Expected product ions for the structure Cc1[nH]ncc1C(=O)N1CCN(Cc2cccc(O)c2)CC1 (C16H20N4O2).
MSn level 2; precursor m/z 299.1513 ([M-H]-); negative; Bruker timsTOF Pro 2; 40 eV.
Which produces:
106.0426 36 C5H4N3-
108.0327 40 C5H4N2O-
164.0828 30 C8H10N3O-
177.0765 11 C8H9N4O-
191.0935 51 C9H11N4O-
191.1190 94 C11H15N2O-
193.1097 100 C9H13N4O-
299.1508 41 C16H19N4O2-
CCS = 166.5
